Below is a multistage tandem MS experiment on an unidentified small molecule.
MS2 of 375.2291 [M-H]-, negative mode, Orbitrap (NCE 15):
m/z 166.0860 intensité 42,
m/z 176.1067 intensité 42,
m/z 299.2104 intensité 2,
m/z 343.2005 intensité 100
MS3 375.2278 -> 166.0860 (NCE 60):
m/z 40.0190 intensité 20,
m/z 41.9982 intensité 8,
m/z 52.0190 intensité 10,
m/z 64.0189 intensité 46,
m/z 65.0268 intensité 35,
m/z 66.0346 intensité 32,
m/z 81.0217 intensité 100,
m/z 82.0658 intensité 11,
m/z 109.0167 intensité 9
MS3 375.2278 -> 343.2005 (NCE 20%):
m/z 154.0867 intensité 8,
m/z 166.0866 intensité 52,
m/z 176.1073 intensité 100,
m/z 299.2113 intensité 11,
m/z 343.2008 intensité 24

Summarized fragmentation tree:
C21H31N2O4- -(CH4O)-> C20H27N2O3-
{"formula": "C21H32N2O4", "smiles": "C(=O)(CCNC(=O)c1ccc(C(C)(C)C)cc1)NC(CC(C)C)C(=O)OC"}
